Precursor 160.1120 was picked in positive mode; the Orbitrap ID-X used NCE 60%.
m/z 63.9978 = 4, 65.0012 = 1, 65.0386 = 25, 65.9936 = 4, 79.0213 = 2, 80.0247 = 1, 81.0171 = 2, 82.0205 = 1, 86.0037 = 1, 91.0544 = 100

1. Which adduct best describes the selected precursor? [M+H]+
2. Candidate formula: C11H13N
3. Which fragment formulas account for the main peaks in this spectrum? 91.0544 C7H7+; 65.0386 C5H5+
4. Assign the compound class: Benzene and substituted derivatives / Phenylmethylamines
5. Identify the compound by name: pargyline
6. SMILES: C#CCN(C)Cc1ccccc1
